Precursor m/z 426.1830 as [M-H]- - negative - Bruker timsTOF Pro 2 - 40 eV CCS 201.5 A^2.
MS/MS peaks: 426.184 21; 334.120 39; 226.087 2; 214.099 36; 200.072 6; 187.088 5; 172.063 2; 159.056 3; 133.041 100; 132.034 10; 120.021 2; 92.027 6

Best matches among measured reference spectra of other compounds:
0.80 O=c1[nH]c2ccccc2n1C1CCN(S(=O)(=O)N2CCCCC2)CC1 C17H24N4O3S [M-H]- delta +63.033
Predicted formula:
C26H25N3O3
Proposed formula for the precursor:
C26H24N3O3-
Predicted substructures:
amide, benzene ring, piperidine, imidazole
Top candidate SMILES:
O=C(c1cccc(OCc2ccccc2)c1)N1CCC(n2c(=O)[nH]c3ccccc32)CC1
